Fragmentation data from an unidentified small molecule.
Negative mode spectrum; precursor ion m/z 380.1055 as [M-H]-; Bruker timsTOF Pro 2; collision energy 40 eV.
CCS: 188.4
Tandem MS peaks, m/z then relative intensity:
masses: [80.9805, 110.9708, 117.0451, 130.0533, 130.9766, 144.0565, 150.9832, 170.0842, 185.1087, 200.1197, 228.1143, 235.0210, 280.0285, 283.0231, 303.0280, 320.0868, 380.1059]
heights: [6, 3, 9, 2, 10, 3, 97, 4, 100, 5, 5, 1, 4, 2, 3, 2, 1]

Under [M-H]-, neutral M equals 380.1055 + 1.0073 = 381.1128 Da.
Mass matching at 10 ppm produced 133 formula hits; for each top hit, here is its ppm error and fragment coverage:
C12H18ClF2N7O3 0.0 ppm, 96%
C18H18F3N3OS +1.3 ppm, 99%
C15H19F4N3O2S -1.7 ppm, 96%
C12H20FN5O6S +2.5 ppm, 97%
Looks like C18H18F3N3OS is the answer: fragments fit, +1.3 ppm, RDBE 10.
Observed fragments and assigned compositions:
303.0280 C14H7F2N3OS-, loss of C4H10F
228.1143 C13H14N3O-, loss of C5H3F3S
200.1197 C12H14N3-, loss of C6H3F3OS
185.1087 C12H13N2-, loss of C6H4F3NOS
150.9832 C5H2F3S-, loss of C13H15N3O
130.9766 C5HF2S-, loss of C13H16FN3O
117.0451 C7H5N2-, loss of C11H12F3NOS
110.9708 C5FS-, loss of C13H17F2N3O
80.9805 C4HS-, loss of C14H16F3N3O
Pretty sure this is N-[1-(1H-1,3-benzodiazol-2-yl)-2-methylbutyl]-4-(trifluoromethyl)thiophene-3-carboxamide, C18H18F3N3OS, SMILES CCC(C)C(NC(=O)c1cscc1C(F)(F)F)c1nc2ccccc2[nH]1.
